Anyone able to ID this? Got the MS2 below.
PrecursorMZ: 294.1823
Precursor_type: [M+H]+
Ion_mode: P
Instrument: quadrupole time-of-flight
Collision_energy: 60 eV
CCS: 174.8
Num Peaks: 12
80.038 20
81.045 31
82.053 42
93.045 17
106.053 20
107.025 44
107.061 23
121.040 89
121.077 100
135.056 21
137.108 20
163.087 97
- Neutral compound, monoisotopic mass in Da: 293.1739
- Give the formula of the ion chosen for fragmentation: C15H24N3O3+
- Neutral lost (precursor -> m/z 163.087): C6H13NO2
- So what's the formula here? C15H23N3O3
- RDB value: 6
- Molecular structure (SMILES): COC1CCOCC1NC(=O)c1cnc2n1CCCCC2
